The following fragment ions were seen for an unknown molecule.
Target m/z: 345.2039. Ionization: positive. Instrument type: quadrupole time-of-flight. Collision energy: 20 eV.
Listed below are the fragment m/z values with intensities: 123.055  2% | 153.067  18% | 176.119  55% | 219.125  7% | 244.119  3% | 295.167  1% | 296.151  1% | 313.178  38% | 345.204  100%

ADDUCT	[M+H]+
PRECURSOR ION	C17H25N6O2+
FORMULA	C17H24N6O2
SMILES	COCc1nn(C)cc1C(=O)N1CCCC1c1ccc(N(C)C)nn1
